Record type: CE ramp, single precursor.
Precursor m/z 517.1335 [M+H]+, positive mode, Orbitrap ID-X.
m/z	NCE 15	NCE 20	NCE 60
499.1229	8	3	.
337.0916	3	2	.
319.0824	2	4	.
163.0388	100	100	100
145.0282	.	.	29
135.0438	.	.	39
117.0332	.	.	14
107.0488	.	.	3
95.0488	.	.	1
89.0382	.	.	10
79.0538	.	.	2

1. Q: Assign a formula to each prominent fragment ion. 163.0388 C9H7O3+, 145.0282 C9H5O2+, 135.0438 C8H7O2+, 117.0332 C8H5O+
2. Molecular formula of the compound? C25H24O12
3. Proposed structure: O=C(C=Cc1ccc(O)c(O)c1)OC1C(O)CC(OC(=O)C=Cc2ccc(O)c(O)c2)(C(=O)O)CC1O
4. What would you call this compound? 1,4-Dicaffeoylquinic acid
5. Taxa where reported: Echinacea angustifolia, Echinacea purpurea, among others
